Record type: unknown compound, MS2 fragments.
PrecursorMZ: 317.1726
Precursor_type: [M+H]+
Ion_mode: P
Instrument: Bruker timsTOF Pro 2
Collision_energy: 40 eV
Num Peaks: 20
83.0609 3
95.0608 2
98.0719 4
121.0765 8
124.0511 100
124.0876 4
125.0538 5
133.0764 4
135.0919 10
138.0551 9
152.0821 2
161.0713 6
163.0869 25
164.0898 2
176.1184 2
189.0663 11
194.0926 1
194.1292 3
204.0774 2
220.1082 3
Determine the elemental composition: C15H20N6O2. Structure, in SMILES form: CN1C(=O)CCC(C(=O)Nc2nccn2C)C1c1nccn1C.
